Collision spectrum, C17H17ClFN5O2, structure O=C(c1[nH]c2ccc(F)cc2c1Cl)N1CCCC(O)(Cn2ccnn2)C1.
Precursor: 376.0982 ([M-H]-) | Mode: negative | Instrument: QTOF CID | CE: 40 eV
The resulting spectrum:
-----
68.027: 19.5 <C2H2N3->
166.994: 15.9 <C8H3ClFN->
168.003: 100.0 <C8H4ClFN->
182.018: 5.5
229.043: 8.4
233.030: 3.9 <C12H7ClFN2->
256.064: 8.6
257.074: 16.8
277.054: 20.1
289.055: 8.6 <C15H11ClFN2O->
293.051: 32.7 <C14H11ClFN2O2->
307.065: 24.1 <C15H13ClFN2O2->
376.098: 4.7 <C17H16ClFN5O2->
-----
CCS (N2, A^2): 181.7
